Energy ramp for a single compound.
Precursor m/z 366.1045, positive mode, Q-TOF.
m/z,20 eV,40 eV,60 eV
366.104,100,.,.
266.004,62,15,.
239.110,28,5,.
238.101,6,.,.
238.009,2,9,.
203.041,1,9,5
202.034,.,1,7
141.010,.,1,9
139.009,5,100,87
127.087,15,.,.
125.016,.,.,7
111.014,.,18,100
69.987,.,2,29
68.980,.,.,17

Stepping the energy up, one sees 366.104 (C17H21ClN3O2S+) lose its lead to 111.014 (C5H5NS+).
adduct: [M+H]+
fragments: 266.004 C12H9ClNO2S+, 127.087 C6H11N2O+, 111.014 C5H5NS+
formula: C17H20ClN3O2S
smiles: Cc1nc(COc2ccc(Cl)cc2)sc1C(=O)N1CCC(CN)C1
name: 1-(1-{2-[(4-chlorophenoxy)methyl]-4-methyl-1,3-thiazole-5-carbonyl}pyrrolidin-3-yl)methanamine
